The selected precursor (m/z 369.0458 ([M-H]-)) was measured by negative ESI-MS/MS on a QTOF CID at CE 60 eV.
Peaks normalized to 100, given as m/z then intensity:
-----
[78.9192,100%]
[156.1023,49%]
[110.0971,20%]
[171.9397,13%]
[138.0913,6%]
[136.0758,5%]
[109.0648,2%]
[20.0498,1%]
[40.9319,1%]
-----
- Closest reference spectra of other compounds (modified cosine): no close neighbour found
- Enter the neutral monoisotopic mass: 370.0528
- MolecularFormula: C15H19BrN2O4
- Assign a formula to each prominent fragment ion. 156.1023 C8H14NO2-, 110.0971 C7H12N-, 78.9192 Br-
- If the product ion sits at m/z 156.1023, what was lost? C7H4BrNO2
- Class-specific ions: 78.9192 = bromide
- What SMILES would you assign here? O=C(O)CCC1CCCCN1C(=O)Cn1cc(Br)ccc1=O
